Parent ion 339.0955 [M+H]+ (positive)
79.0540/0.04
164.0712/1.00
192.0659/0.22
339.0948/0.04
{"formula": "C16H13F3N2O3", "precursor_ion": "C16H14F3N2O3+", "rdbe": "10", "smiles": "O=C(CN1C(=O)C2CC=CCC2C1=O)Nc1ccc(F)c(F)c1F", "instrument": "Bruker timsTOF Pro 2", "collision_energy": "20 eV", "ccs": "173.8"}
